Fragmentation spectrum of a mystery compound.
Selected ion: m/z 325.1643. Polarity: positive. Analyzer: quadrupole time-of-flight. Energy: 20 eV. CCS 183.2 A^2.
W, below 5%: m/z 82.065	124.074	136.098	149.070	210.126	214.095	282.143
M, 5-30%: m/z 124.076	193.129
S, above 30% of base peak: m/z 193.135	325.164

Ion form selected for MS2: [M+Na]+
Mass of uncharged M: 302.1743
Calculated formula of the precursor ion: C16H22N4NaO2+
Major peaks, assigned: 193.135 C11H17N2O+, 124.076 C7H10NO+, 82.065 C5H8N+
Note: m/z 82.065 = C5H8N+
If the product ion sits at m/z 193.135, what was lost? C5H5N2NaO
So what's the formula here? C16H22N4O2
RDB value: 8
Functional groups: tertiary amine, pyrrolidine
Name: 5-cyclopropyl-3-(1-{[5-(propan-2-yl)-1,3-oxazol-2-yl]methyl}pyrrolidin-2-yl)-1,2,4-oxadiazole
Structure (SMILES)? CC(C)c1cnc(CN2CCCC2c2noc(C3CC3)n2)o1
